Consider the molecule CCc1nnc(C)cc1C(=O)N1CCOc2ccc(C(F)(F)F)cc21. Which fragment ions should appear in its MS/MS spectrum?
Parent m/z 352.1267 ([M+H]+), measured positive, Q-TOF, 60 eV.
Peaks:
low, below 5%: m/z 79.0297,80.0498,94.0655,107.0607 [C6H7N2+],149.0715 [C8H9N2O+]
mid, 5-30%: m/z 77.0391 [C6H5+],91.0547 [C7H7+],94.0530 [C5H6N2+]
high, above 30% of base peak: m/z 121.0764 [C7H9N2+]
Collision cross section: 172.1
